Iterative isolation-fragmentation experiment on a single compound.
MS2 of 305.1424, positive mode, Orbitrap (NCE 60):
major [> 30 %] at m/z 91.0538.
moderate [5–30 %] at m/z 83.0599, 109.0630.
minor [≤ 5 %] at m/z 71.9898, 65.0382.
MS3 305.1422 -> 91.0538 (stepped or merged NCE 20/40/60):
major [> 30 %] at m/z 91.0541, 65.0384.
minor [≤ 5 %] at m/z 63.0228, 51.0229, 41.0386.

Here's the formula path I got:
C15H21N4OS+ -(C8H14N4OS)-> C7H7+
Q: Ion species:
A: [M+H]+
Q: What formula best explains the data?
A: C15H20N4OS
Q: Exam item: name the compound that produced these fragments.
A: 1-benzyl-4-[3-(methoxymethyl)-1,2,4-thiadiazol-5-yl]piperazine
Q: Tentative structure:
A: COCc1nsc(N2CCN(Cc3ccccc3)CC2)n1
